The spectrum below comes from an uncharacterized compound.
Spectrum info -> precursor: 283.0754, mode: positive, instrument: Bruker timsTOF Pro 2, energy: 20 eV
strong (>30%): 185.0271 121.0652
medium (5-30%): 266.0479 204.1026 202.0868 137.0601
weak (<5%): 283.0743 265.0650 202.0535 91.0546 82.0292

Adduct [M+H]+ -> M = 283.0754 - 1.0073 = 282.0681 Da
Got 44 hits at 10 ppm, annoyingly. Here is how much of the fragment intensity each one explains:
C11H12FN4O2P -0.2 ppm, 97%
C10H8F2N6O2 +1.6 ppm, 87%
C9H15FN2O5S -1.6 ppm, 86%
C12H14N2O4S +2.5 ppm, 97%
C10H19O5PS -3.4 ppm, 82%
Result: C12H14N2O4S (+2.5 ppm, RDBE 7). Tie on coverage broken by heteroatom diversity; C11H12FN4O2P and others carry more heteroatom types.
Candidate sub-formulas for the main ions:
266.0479 C12H12NO4S+, loss of ammonia (H3N)
202.0535 C8H12NO3S+, loss of C4H3NO
185.0271 C8H9O3S+, loss of C4H6N2O
121.0652 C8H9O+, loss of C4H6N2O3S
82.0292 C4H4NO+, loss of C8H11NO3S
Final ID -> COc1ccc(S(=O)(=O)NCc2cocn2)c(C)c1 | C12H14N2O4S
